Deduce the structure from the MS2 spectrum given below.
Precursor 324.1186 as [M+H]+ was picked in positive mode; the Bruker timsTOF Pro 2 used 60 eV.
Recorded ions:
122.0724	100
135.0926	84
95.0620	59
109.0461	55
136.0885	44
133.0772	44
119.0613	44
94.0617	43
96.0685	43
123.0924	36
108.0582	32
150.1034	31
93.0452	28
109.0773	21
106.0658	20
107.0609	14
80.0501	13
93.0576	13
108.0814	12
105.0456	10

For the [M+H]+ case the neutral comes to 324.1186 - 1.0073 = 323.1113 Da.
Note: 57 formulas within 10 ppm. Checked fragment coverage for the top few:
C12H19F2N3O3S -0.6 ppm, 100%
C8H18FN9S2 +0.8 ppm, 94%
C15H18FN3O2S +2.9 ppm, 100%
C11H18FN3O7 -4.8 ppm, 100%
C12H16F3N3O4 +6.3 ppm, 100%
Fragments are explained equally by C15H18FN3O2S and C11H18FN3O7; identified formula C15H18FN3O2S (+2.9 ppm, RDBE 8).
Here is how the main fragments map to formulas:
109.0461 C7H6F+, loss of C8H13N3O2S; fluorobenzyl
107.0609 C6H7N2+, loss of C9H12FNO2S
96.0685 C5H8N2+, loss of C10H11FNO2S
93.0576 C6H7N+, loss of C9H12FN2O2S
93.0452 C5H5N2+, loss of C10H14FNO2S
Matched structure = 1-(2-fluorophenyl)-N-(1-methyl-4,5,6,7-tetrahydro-1H-indazol-4-yl)methanesulfonamide, C15H18FN3O2S, c1(F)ccccc1CS(=O)(=O)NC1CCCc2c1cnn2C
